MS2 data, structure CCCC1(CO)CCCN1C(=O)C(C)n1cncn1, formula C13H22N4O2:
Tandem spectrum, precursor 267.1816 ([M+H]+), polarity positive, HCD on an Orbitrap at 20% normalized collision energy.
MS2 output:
> 30 % at m/z 142.1225 [C8H16NO+]; 170.1539 [C10H20NO+]; 198.1487 [C11H20NO2+]; 267.1813 [C13H23N4O2+].
5–30 % at m/z 109.1011 [C8H13+]; 249.1709 [C13H21N4O+].
≤ 5 % at m/z 126.1276 [C8H16N+]; 152.1433 [C10H18N+].
